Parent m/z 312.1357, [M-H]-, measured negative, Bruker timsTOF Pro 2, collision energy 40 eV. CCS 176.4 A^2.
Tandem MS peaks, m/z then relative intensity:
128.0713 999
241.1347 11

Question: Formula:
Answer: C17H19N3O3
Question: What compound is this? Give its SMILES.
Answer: O=C(O)C1CCCCN1C(=O)Cc1cnn(-c2ccccc2)c1
